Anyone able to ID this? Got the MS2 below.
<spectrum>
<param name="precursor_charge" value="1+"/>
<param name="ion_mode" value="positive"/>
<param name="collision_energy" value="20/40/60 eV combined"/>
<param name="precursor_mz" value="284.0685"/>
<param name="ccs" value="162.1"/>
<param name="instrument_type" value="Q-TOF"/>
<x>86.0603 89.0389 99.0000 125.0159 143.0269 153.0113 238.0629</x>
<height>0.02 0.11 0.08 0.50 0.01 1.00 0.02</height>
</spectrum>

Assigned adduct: [M+H]+. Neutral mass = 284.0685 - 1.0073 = 283.0612 Da.
Taking C13H14ClNO4 from the 37 candidates at 10 ppm (+0.3 ppm error, RDBE 7).
Diagnostic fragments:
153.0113 C8H6ClO+, loss of C5H9NO3
125.0159 C7H6Cl+, loss of C6H9NO4; chlorobenzyl
89.0389 C7H5+, loss of C6H10ClNO4
Substructures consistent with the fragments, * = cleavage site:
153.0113 *C(=O)c1ccc(C)c(Cl)c1
125.0159 *c1ccc(C)c(Cl)c1
89.0389 *c1ccc(C)c(*)c1
Assigned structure Cc1ccc(C(=O)N2CCOCC2C(=O)O)cc1Cl; molecular formula C13H14ClNO4.
